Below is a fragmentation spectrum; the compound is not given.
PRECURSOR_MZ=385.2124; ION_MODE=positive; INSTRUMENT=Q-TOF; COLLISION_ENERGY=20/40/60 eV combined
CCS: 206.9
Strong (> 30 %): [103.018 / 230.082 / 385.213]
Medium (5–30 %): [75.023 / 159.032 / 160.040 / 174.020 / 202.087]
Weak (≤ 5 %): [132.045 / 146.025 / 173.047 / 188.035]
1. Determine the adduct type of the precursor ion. [M+H]+
2. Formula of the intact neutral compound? C22H28N2O4
3. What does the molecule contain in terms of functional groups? amide; imide; benzene ring; piperidine
4. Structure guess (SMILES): CCCCN1C(=O)c2ccc(C(=O)N3CCC(C4CCOC4)CC3)cc2C1=O
